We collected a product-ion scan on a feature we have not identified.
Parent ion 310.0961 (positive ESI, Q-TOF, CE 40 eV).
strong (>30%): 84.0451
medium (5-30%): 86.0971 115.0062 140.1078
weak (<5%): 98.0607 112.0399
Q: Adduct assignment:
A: [M+H]+
Q: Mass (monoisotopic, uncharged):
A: 309.0880
Q: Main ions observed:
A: 140.1078 C8H14NO+; 86.0971 C5H12N+; 84.0451 C4H6NO+
Q: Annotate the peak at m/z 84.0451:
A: C4H6NO+
Q: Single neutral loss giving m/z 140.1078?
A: C6H3ClN2O2
Q: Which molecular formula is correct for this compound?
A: C14H16ClN3O3
Q: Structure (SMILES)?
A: CC(C)CN1CC(c2nc(-c3ccc(Cl)o3)no2)CC1=O
